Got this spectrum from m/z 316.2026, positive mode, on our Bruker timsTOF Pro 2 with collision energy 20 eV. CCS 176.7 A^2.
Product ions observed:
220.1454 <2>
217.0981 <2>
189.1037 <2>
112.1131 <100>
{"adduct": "[M+H]+", "neutral_mass": "315.1947", "formula": "C18H25N3O2", "precursor_ion": "C18H26N3O2+", "rdbe": "8", "groups": "tertiary amine, benzene ring", "smiles": "Cc1cc(C)cc(OCc2noc(CN(C)C3CCCC3)n2)c1"}
